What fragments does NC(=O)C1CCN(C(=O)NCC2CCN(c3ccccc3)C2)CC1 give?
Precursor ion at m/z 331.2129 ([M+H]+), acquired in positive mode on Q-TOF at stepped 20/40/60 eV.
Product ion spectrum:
# dominant
129.103,158.097,203.119
# intermediate
84.081,106.065,112.076,132.081,160.113,331.213
# minor
77.039,104.050,118.066,145.089
